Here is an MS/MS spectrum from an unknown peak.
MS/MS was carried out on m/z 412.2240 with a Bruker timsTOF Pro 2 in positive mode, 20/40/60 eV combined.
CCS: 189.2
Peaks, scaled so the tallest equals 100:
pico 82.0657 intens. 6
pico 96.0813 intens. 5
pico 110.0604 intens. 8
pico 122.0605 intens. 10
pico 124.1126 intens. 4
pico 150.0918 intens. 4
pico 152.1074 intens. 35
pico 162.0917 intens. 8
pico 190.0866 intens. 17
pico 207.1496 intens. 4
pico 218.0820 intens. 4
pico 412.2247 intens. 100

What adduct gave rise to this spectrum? [M+H]+
Molecular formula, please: C23H29N3O4
Count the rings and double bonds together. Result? 11
Give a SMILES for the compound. O=C1CCC2CN(C(=O)COc3cccc(N4CCCC4=O)c3)CCC2N1C1CC1
